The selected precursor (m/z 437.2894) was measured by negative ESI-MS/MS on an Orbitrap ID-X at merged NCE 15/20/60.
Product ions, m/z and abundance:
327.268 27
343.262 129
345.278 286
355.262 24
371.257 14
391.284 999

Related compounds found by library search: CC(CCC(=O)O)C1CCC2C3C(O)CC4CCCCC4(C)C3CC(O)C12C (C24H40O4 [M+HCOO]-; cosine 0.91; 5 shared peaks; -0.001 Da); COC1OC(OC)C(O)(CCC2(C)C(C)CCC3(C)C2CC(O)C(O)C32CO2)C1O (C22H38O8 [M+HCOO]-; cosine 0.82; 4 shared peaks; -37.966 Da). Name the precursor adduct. [M+HCOO]-. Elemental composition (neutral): C24H40O4. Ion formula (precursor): C25H41O6-. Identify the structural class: Lipids and lipid-like molecules > Steroids and steroid derivatives > Bile acids, alcohols and derivatives. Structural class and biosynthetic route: Terpenoids > Steroids > Cholane steroids. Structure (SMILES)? CC(CCC(=O)O)C1CCC2C3CCC4CC(O)CCC4(C)C3CC(O)C12C. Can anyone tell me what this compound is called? Deoxycholic acid. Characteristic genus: Homo.
